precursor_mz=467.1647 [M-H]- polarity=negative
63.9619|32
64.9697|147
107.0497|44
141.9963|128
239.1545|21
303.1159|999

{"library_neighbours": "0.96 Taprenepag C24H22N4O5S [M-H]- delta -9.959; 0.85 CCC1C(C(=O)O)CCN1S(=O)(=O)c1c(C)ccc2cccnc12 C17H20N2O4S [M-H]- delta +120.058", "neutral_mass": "468.1719", "formula": "C25H28N2O5S", "fragments": "303.1159 C16H19N2O2S-, 141.9963 C5H4NO2S-, 107.0497 C7H7O-, 64.9697 HO2S-, 63.9619 O2S-", "name": "Evatanepag", "smiles": "C(c1ccc(C(C)(C)C)cc1)N(Cc1cccc(OCC(=O)O)c1)S(=O)(=O)c1cccnc1", "instrument": "Orbitrap ID-X", "collision_energy": "NCE 60%"}
